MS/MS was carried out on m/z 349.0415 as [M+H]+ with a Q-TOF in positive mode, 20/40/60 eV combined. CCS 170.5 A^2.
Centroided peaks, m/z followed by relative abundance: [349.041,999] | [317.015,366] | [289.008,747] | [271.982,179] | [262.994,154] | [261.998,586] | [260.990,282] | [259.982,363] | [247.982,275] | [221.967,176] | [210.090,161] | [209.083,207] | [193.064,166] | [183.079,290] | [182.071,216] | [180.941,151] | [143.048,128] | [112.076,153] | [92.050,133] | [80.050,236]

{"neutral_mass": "348.0334", "precursor_ion": "C13H14BrN6O+", "fragments": "317.015 C12H10BrN6+; 262.994 C10H8BrN4+; 261.998 C11H9BrN3+; 259.982 C11H7BrN3+; 247.982 C10H7BrN3+; 221.967 C8H5BrN3+; 182.071 C11H8N3+; 80.050 C5H6N+", "neutral_losses": "CH4O (methanol) to 317.015", "formula": "C13H13BrN6O", "rdbe": "10", "groups": "methoxy; aniline nitrogen; nitrile; pyridine; pyrrolidine; aryl bromide", "name": "5-bromo-2-[(3S,4S)-3-methoxy-4-(1H-1,2,3-triazol-4-yl)pyrrolidin-1-yl]pyridine-3-carbonitrile", "smiles": "c1(N2CC(OC)C(c3c[nH]nn3)C2)ncc(Br)cc1C#N"}
